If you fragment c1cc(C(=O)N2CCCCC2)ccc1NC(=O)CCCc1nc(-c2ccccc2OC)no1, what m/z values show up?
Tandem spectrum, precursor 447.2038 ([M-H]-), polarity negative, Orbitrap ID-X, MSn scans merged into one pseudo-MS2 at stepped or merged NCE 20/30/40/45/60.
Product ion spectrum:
strong (>30%): 92.051 203.119
medium (5-30%): 41.998 91.043
weak (<5%): 90.035 117.046 119.038 319.094 447.204
